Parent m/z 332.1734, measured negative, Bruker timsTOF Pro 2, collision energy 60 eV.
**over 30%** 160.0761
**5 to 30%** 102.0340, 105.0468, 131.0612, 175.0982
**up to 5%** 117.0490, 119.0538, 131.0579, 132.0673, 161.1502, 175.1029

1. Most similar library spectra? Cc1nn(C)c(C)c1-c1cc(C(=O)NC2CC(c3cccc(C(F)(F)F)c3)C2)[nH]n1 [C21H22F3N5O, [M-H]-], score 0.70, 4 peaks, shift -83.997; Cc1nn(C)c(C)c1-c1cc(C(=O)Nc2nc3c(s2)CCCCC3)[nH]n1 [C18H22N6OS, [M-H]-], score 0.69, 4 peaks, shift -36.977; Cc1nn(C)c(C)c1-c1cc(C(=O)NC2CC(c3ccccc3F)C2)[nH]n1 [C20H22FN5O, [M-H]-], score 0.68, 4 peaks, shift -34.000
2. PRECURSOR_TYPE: [M-H]-
3. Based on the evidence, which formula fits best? C16H23N5O3
4. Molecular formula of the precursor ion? C16H22N5O3-
5. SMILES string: Cc1nn(C)c(C)c1-c1cc(C(=O)NCCC(=O)OC(C)C)[nH]n1
